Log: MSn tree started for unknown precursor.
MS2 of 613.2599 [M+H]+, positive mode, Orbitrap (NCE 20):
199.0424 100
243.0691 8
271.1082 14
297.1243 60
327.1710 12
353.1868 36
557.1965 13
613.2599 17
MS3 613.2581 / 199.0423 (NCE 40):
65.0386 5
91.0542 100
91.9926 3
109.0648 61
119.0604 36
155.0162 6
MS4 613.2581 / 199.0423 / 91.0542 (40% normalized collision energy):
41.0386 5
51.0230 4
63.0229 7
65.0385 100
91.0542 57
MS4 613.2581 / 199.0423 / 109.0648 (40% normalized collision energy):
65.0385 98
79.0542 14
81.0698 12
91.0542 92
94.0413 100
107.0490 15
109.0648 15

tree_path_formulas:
C32H41N2O8S+, minus C23H30N2O5 gives C9H11O3S+, minus C2H4O3S gives C7H7+
1. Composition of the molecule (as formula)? C32H40N2O8S
2. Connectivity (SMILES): Cc1ccc(S(=O)(=O)OCCOCCOCCOc2ccc(C=Cc3ccc(N(C)C(=O)OC(C)(C)C)cc3)cn2)cc1
